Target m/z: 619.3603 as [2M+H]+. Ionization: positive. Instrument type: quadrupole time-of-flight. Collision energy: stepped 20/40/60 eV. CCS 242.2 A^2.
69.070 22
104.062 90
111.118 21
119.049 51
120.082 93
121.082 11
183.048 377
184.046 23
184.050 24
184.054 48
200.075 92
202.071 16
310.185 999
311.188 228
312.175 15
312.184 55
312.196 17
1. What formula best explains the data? C17H27NO2S
2. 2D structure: CC1CCC(NCc2ccc(CS(C)(=O)=O)cc2)CC1C
